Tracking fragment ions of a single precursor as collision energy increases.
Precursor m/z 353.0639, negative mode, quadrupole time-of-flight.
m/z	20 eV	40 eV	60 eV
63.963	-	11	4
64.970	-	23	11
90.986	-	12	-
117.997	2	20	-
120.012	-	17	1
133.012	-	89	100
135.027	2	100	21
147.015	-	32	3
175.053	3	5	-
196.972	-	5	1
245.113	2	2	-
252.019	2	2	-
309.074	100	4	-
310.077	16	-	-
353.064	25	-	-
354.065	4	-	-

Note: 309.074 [C14H17N2O2S2-] is the top peak at low CE, replaced by 133.012 [C8H5S-] once the energy is high.
adduct: [M-H]-
fragments: 309.074 C14H17N2O2S2-, 135.027 C8H7S-, 133.012 C8H5S-, 120.012 C3H6NO2S-, 117.997 C3H4NO2S-, 90.986 C2H3O2S-, 64.970 HO2S-, 63.963 O2S-
formula: C15H18N2O4S2
smiles: O=C(O)CN1CCCN(S(=O)(=O)c2csc3ccccc23)CC1
